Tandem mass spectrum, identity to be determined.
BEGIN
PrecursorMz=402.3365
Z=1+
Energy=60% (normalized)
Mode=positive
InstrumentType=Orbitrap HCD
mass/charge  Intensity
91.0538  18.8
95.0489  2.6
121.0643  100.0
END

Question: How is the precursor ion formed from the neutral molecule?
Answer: [M+H]+
Question: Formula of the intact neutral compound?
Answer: C26H43NO2
Question: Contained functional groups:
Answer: amide, methoxy, benzene ring, long alkyl chain
Question: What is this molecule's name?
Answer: (9Z)-N-[(3-Methoxyphenyl)methyl]-9-octadecenamide
Question: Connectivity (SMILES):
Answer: C(C=CCCCCCCCC(=O)NCc1cccc(OC)c1)CCCCCCC
Question: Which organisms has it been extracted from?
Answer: Lepidium meyenii
